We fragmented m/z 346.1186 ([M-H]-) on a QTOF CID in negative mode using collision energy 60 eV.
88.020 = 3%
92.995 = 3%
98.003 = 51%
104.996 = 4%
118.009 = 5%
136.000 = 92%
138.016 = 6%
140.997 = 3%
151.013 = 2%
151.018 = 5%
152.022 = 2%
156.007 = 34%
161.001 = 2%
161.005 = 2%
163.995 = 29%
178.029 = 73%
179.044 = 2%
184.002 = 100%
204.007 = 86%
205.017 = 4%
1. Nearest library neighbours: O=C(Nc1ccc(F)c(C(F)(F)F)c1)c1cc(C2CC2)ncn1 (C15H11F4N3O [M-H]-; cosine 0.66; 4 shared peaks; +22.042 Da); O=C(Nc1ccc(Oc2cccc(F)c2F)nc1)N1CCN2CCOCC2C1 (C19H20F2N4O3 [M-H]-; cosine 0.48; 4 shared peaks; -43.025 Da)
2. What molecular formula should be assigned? C15H17F4N3O2
3. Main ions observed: 204.007 C8H2F4NO-, 184.002 C8HF3NO-, 178.029 C7H4F4N-
4. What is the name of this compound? N-[4-fluoro-3-(trifluoromethyl)phenyl]-2-(4-methyl-1,4-diazepan-1-yl)-2-oxoacetamide
5. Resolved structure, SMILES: CN1CCCN(C(=O)C(=O)Nc2ccc(F)c(C(F)(F)F)c2)CC1
